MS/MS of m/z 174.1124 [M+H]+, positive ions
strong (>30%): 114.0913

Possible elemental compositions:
C8H15NO3 (-0.4 ppm)
Which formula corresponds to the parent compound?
C8H15NO3
What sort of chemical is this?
Fatty Acyls / Fatty acids and conjugates
Which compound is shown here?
6-Acetamidohexanoic acid
Top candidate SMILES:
CC(=O)NCCCCCC(=O)O
Instrument:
Orbitrap ID-X
Which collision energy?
NCE 20%
